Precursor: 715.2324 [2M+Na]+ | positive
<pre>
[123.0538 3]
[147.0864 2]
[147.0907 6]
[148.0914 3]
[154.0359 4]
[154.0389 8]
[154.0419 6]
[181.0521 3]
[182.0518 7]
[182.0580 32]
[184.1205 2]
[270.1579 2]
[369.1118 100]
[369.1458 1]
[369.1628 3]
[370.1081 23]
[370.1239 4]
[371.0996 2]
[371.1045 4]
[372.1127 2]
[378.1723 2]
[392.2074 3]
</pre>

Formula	C15H18N6O2S
Rdbe	10
Smiles	c1ccccc1-n1cnc(NS(=O)(=O)c2c(C)nn(CC)c2C)n1
Instrument	Bruker timsTOF Pro 2
Collision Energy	60 eV
Ccs	271.7
